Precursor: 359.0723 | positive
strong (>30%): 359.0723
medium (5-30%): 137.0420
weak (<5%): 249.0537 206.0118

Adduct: [M+H]+
Formula: C17H15ClN4OS
Fragments: 249.0537 C11H10ClN4O+; 137.0420 C8H9S+
Groups: amide; thioether; benzene ring; aryl chloride
Smiles: O=C(NCCSc1ccccc1)c1cc(-n2cnnc2)ccc1Cl
Instrument: Orbitrap ID-X
Collision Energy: NCE 20
